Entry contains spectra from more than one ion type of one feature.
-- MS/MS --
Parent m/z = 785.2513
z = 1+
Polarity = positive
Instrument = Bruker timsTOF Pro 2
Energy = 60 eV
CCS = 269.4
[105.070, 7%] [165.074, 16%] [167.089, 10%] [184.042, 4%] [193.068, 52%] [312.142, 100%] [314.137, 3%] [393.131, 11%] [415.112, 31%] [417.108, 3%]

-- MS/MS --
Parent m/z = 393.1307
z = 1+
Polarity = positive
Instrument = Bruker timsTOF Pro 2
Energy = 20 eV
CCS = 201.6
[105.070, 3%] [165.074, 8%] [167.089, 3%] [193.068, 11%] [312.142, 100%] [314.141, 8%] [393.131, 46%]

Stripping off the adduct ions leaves 392.1220 from 785.2513 as [2M+H]+; 392.1234 from 393.1307 as [M+H]+.
{"formula": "C19H24N2O3S2", "fragments": "from the [2M+H]+ precursor, 312.142 C19H22NOS+; 193.068 C11H13OS+; 167.089 C10H15S+; 165.074 C10H13S+; 105.070 C8H9+", "smiles": "NS(=O)(=O)Cc1ccc(CNC(=O)c2cc3c(s2)CCCCCC3)cc1"}
